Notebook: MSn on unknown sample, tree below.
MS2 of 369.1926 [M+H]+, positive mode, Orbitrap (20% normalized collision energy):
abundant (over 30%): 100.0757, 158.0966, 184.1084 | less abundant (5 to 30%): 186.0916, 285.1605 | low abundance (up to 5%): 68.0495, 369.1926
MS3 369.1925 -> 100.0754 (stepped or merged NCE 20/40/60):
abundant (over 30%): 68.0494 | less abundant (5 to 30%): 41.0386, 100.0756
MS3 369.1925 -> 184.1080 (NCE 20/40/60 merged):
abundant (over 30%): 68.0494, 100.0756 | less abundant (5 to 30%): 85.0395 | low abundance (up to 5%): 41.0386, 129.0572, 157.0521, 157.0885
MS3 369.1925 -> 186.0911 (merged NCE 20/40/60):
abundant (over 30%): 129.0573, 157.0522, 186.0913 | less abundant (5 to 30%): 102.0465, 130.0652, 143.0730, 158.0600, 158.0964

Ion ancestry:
C20H25N4O3+ -(C15H15N3O2)-> C5H10NO+
C20H25N4O3+ -(C12H11NO)-> C8H14N3O2+
C20H25N4O3+ -(C8H13N3O2)-> C12H12NO+
Suggest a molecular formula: C20H24N4O3
Structure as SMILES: CCc1cccc2c(CC(=O)N3CC(OC)CC3c3nnc(C)o3)c[nH]c12
